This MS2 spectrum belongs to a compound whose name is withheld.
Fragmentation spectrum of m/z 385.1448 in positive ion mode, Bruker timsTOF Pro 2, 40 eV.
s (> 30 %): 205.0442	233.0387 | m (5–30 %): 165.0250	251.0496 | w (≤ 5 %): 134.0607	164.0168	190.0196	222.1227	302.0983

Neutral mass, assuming [M+H]+: 385.1448 - 1.0073 = 384.1375 Da.
We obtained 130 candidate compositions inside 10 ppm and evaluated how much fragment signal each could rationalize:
C12H26Cl2N8S -0.8 ppm, 100%
C16H14F2N10 +1.1 ppm, 100%
C15H21FN6O3S -1.2 ppm, 100%
C18H20N6O2S +1.8 ppm, 100%
C13H15F3N10O -1.9 ppm, 100%
Coverage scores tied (C18H20N6O2S, C16H14F2N10); formula set to C18H20N6O2S (+1.8 ppm, RDBE 12).
Breaking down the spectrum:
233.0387 C11H9N2O2S+, loss of C7H12N4
205.0442 C10H9N2OS+, loss of C8H12N4O
190.0196 C7H4N5S+, loss of C11H17NO2
164.0168 C8H6NOS+, loss of C10H15N5O
Cleavage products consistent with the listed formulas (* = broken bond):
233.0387 *C(=O)c1csc(Nc2ccc(OC)cc2)n1
205.0442 *c1csc(Nc2ccc(OC)cc2)n1
Formula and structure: C18H20N6O2S; COc1ccc(Nc2nc(C(=O)N3CCCC3c3nncn3C)cs2)cc1
